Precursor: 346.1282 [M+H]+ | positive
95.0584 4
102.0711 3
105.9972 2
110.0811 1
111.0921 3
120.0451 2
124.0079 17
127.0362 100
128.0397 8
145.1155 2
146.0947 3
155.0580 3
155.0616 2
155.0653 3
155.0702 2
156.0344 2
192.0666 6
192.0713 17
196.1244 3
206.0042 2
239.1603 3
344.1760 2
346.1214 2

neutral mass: 345.1210
formula: C16H21F2NO3S
name: 2-(cyclopentanesulfonyl)-N-[1-(2,5-difluorophenyl)propyl]acetamide
smiles: CCC(NC(=O)CS(=O)(=O)C1CCCC1)c1cc(F)ccc1F
instrument: Bruker timsTOF Pro 2
collision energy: stepped 20/40/60 eV
ccs: 254.8
